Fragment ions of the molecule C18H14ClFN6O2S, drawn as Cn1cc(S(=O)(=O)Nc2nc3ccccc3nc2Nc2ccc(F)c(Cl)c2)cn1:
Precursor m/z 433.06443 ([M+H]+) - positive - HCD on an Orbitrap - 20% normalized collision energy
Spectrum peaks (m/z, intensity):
s (above 30% of base peak): 288.05728 369.02145 433.06403 | m (5-30%): 83.06004 252.08037 287.05008 289.06516 351.01086 | w (below 5%): 145.00638
